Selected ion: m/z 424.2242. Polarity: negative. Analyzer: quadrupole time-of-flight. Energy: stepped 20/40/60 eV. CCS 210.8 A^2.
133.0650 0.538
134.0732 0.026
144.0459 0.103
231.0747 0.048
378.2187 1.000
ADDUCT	[M+HCOO]-
CANDIDATE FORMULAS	C23H29N3O2 (+0.1 ppm), C13H30FN9OS (-4.8 ppm), C15H30FN5O5 (+7.6 ppm); 33 CHNOPSFCl formulas within 10 ppm
FORMULA	C23H29N3O2
FRAGMENTS	378.2187 C23H28N3O2-; 144.0459 C9H6NO-; 133.0650 C9H9O-
SMILES	O=C(NCC(C)N1CCN(c2ccccc2)CC1)C1COc2ccccc2C1
NAME	N-[2-(4-phenylpiperazin-1-yl)propyl]-3,4-dihydro-2H-1-benzopyran-3-carboxamide
